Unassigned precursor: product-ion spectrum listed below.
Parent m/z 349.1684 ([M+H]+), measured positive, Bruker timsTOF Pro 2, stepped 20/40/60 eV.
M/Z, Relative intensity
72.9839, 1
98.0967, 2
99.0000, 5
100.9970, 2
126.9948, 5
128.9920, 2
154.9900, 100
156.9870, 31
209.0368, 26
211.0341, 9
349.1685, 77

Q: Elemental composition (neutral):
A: C19H25ClN2O2
Q: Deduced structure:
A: CN1C2CCC1CN(C(=O)c1ccc(OC3CCC3)cc1Cl)CC2
Q: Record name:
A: 3-(2-chloro-4-cyclobutoxybenzoyl)-9-methyl-3,9-diazabicyclo[4.2.1]nonane
